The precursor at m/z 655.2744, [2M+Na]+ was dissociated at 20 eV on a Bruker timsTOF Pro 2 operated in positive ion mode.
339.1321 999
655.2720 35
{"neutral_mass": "316.1423", "formula": "C17H20N2O4", "fragments": "339.1321 C17H20N2NaO4+"}
